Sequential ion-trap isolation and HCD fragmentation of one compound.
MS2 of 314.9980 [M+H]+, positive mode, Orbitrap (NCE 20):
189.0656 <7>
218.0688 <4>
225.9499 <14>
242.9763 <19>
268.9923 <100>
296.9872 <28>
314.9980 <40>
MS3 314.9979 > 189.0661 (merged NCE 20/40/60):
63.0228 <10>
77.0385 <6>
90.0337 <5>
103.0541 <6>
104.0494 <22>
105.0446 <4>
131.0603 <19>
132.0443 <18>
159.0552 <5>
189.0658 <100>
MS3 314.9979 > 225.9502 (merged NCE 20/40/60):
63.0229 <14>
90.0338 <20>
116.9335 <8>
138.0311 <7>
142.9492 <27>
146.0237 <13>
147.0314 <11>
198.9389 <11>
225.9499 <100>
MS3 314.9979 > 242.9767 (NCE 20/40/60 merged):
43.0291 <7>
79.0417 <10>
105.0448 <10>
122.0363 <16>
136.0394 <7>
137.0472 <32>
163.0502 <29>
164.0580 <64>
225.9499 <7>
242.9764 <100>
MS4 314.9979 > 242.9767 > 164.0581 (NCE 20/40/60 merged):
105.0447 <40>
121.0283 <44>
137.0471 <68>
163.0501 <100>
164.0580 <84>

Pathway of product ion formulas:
C11H12BrN2O4+ -(CH3BrO2)-> C10H9N2O2+
C11H12BrN2O4+ -(C3H7NO2)-> C8H5BrNO2+
C11H12BrN2O4+ -(C3H4O2)-> C8H8BrN2O2+ -(Br)-> C8H8N2O2+
1. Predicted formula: C11H11BrN2O4
2. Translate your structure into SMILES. CC(O)C(=O)NN=Cc1cc2c(cc1Br)OCO2
